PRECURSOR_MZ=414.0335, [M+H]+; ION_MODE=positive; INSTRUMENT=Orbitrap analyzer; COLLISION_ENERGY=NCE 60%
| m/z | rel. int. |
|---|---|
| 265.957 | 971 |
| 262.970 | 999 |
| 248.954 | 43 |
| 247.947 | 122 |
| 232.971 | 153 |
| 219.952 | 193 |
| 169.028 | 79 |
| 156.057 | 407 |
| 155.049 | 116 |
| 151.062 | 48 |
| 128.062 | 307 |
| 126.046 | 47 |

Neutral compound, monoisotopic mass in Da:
413.0263
Product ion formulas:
262.970 C12H8BrO2+, 247.947 C11H5BrO2+, 219.952 C10H5BrO+, 156.057 C11H8O+, 155.049 C11H7O+, 151.062 C8H9NO2+, 128.062 C10H8+, 126.046 C10H6+
Write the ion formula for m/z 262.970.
C12H8BrO2+
What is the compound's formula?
C20H16BrNO4
What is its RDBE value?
13
Please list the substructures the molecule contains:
amide; methoxy; benzene ring; aryl bromide
Suggested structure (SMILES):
c1cccc2c(Br)c(OC)c(C(=O)Nc3ccc4c(c3)OCCO4)cc12
Which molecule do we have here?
4-bromo-N-(2,3-dihydro-1,4-benzodioxin-6-yl)-3-methoxynaphthalene-2-carboxamide
